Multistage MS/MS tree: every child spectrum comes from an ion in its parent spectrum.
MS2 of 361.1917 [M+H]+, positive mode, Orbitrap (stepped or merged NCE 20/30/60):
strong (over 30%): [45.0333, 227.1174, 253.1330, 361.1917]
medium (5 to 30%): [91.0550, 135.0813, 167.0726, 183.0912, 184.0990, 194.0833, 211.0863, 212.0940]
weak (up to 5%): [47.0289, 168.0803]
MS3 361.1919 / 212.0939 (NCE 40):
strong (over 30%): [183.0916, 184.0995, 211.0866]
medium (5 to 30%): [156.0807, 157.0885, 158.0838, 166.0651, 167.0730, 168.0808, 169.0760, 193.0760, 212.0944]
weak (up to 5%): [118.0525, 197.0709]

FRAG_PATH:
C20H26FN2O3+, minus C7H14FO2 gives C13H12N2O+
formula	C20H25FN2O3
name	Flobetapir
smiles	C(COCCOc1ccc(C=Cc2ccc(NC)cc2)cn1)OCCF
